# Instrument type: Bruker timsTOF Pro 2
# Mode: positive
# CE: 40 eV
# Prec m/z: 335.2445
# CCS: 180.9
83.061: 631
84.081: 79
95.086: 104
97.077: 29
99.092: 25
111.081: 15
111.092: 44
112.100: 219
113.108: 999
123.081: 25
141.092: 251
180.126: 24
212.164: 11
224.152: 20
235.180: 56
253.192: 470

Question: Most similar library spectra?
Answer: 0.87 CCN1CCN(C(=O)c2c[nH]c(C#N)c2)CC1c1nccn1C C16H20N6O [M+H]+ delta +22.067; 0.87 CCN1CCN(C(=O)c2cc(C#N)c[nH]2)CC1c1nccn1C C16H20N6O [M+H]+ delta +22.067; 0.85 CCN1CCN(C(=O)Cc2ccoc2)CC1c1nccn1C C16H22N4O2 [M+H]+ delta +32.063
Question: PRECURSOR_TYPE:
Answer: [M+H]+
Question: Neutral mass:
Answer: 334.2369
Question: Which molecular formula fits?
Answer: C18H30N4O2
Question: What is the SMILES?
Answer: Cn1ccnc1C1CN(C(=O)C2CCOC(CC)C2)CCN1CC
